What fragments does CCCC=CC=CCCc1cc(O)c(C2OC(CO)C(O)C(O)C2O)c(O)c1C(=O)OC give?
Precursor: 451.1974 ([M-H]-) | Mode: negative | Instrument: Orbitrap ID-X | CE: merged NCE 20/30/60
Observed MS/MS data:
mz 161.024 intens 7 | mz 162.032 intens 42 | mz 183.081 intens 16 | mz 190.027 intens 6 | mz 299.127 intens 100 | mz 329.137 intens 8 | mz 331.153 intens 14 | mz 419.169 intens 52
